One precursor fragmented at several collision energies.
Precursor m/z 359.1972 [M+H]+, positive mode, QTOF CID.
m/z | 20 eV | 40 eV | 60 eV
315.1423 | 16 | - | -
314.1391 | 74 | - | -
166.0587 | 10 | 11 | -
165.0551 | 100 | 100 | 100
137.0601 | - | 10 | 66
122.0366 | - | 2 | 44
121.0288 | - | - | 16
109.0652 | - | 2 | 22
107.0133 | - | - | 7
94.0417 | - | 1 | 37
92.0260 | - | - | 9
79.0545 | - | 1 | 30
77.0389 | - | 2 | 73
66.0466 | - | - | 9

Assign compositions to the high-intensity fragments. 314.1391 C18H20NO4+, 165.0551 C9H9O3+, 137.0601 C8H9O2+, 122.0366 C7H6O2+, 121.0288 C7H5O2+, 109.0652 C7H9O+, 94.0417 C6H6O+, 79.0545 C6H7+
Formula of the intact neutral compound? C20H26N2O4
What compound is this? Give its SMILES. COc1ccc(C(CNC(=O)c2ccc(OC)c(OC)c2)N(C)C)cc1
Identity: N-[2-(dimethylamino)-2-(4-methoxyphenyl)ethyl]-3,4-dimethoxybenzamide
